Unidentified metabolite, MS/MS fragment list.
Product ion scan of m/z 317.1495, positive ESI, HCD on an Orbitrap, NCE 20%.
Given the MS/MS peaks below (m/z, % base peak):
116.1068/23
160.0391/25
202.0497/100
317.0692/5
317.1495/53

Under [M+H]+, neutral M equals 317.1495 - 1.0073 = 316.1422 Da.
21 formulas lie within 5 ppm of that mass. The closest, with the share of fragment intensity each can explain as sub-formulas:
C17H20N2O4 -0.3 ppm, 100%
C8H22FN6O4P -0.6 ppm, 100%
C12H21ClN6O2 +2.4 ppm, 83%
Equal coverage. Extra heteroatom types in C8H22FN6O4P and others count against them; C17H20N2O4 stands (-0.3 ppm, RDBE 9).
Interpretation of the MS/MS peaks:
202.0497 C11H8NO3+, loss of C6H13NO
160.0391 C9H6NO2+, loss of C8H15NO2
116.1068 C6H14NO+, loss of C11H7NO3
Pieces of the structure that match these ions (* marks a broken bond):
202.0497 *C(=O)CCN1C(=O)c2ccccc2C1=O
160.0391 *CN1C(=O)c2ccccc2C1=O
116.1068 *N1CC(C)OC(C)C1
It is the C17H20N2O4 compound drawn as CC1CN(C(=O)CCN2C(=O)c3ccccc3C2=O)CC(C)O1.
